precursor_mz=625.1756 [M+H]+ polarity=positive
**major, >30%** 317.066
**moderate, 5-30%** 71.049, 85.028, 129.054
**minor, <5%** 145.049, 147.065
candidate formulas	C28H32O16 (-1.1 ppm), C26H36ClF6O4PS (+3.0 ppm), C25H36Cl2F5N2O4P (-4.3 ppm), C19H37N4O15PS (-4.9 ppm); 537 CHNOPSFCl formulas within 5 ppm
formula	C28H32O16
fragments	317.066 C16H13O7+; 129.054 C6H9O3+; 85.028 C4H5O2+; 71.049 C4H7O+
groups	phenol; alcohol; methoxy; glycoside; benzene ring
name	Narcissoside
smiles	COc1cc(-c2oc3cc(O)cc(O)c3c(=O)c2OC2OC(COC3OC(C)C(O)C(O)C3O)C(O)C(O)C2O)ccc1O
reported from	Calendula officinalis, Ginkgo biloba and 45 more
instrument	Orbitrap ID-X
collision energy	NCE 20%
